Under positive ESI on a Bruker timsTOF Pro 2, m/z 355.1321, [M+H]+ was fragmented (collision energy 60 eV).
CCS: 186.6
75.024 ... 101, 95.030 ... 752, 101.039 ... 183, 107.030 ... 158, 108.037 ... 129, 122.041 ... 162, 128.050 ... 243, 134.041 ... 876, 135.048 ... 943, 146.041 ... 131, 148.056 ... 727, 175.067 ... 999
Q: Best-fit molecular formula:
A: C17H15FN6O2
Q: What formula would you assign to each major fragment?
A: 175.067 C10H8FN2+, 128.050 C9H6N+, 95.030 C6H4F+
Q: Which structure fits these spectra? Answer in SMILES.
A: Cn1c(=O)c2c(ncn2Cc2ccn(-c3cccc(F)c3)n2)n(C)c1=O
Q: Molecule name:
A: 7-{[1-(3-fluorophenyl)-1H-pyrazol-3-yl]methyl}-1,3-dimethyl-2,3,6,7-tetrahydro-1H-purine-2,6-dione
